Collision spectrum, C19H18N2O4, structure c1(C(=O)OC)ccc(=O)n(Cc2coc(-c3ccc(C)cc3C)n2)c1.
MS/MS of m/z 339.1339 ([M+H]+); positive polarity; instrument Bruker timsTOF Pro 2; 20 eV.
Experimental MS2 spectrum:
131.0862 : 14; 158.0970 : 10 C11H12N+; 186.0921 : 100 C12H12NO+; 339.1345 : 17 C19H19N2O4+
